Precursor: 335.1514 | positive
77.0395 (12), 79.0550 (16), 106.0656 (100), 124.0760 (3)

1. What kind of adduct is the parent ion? [M+H]+
2. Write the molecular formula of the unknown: C19H18N4O2
3. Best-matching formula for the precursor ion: C19H19N4O2+
4. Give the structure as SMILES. Cc1ccc(-c2nc(-c3ccc(C(=O)NC4CC4)cc3)no2)nc1C
5. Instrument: Bruker timsTOF Pro 2
6. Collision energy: 40 eV
7. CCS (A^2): 193.4
